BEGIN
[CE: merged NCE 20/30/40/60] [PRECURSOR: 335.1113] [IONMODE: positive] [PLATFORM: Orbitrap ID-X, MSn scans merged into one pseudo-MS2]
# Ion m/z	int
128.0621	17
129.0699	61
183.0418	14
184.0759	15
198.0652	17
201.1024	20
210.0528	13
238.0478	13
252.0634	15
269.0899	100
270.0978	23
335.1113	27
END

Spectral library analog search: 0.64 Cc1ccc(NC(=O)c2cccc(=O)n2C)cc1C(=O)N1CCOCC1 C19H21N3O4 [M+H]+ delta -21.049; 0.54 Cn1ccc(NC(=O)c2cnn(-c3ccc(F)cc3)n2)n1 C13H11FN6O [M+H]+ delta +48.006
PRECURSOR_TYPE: [M+H]+
MONOISOTOPIC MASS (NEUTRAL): 334.1041
Formula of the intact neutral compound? C16H13F3N4O
What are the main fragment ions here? 270.0978 C13H13F3N2O+, 269.0899 C13H12F3N2O+, 201.1024 C12H13N2O+
What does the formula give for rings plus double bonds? 11
Suggested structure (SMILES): Cc1nn(C)c2c1C(c1ccc(C(F)(F)F)cc1)C(C#N)=C(N)O2
Name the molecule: BQU57
